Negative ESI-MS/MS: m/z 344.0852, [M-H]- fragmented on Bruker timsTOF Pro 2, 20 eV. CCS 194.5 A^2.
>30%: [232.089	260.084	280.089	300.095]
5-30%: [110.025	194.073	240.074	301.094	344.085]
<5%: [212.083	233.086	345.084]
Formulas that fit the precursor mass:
C18H17FNO3P (-1.5 ppm), C14H14F3N3O4 (-3.4 ppm), C9H21Cl2N7OS (+5.6 ppm), C15H13ClFN7 (+5.7 ppm), C8H21ClN7O2PS (+6.1 ppm); 87 CHNOPSFCl formulas within 10 ppm
Empirical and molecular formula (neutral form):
C14H14F3N3O4
What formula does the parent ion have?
C14H13F3N3O4-
Write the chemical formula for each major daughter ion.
300.095 C13H13F3N3O2-; 280.089 C13H12F2N3O2-; 260.084 C13H11FN3O2-; 240.074 C11H9F3N3-; 212.083 C12H10N3O-; 110.025 C5H4NO2-
Suggested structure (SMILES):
C(NC(=O)c1cc(C(=O)O)co1)(c1c(C)nn(C)c1C)C(F)(F)F
What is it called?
5-{[2,2,2-trifluoro-1-(1,3,5-trimethyl-1H-pyrazol-4-yl)ethyl]carbamoyl}furan-3-carboxylic acid
